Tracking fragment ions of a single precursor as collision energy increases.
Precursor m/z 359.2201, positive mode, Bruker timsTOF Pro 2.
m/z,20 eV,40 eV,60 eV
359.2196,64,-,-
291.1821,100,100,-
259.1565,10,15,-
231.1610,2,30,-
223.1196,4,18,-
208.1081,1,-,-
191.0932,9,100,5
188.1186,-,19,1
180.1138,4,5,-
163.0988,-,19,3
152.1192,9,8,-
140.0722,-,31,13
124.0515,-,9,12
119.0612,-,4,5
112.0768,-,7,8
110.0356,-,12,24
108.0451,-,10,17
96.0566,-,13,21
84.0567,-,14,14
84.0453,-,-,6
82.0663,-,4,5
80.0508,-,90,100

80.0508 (C5H6N+) becomes the base peak at high energy, while 291.1821 (C15H23N4O2+) holds that role at low energy.
Question: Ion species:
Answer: [M+H]+
Question: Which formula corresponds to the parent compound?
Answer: C18H26N6O2
Question: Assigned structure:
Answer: n1(C2CCCC2)nccc1NC(=O)CN1CC(OC)CC1c1ncc[nH]1
